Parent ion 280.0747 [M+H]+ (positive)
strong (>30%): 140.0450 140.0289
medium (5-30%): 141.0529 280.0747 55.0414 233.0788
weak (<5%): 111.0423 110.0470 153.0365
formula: C12H13N3O3S
groups: nitro, thioether, benzene ring, imidazole
smiles: CSc1ccc(OCc2ncc([N+](=O)[O-])n2C)cc1
name: Fexinidazole
instrument: Orbitrap ID-X
collision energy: 20% (normalized)
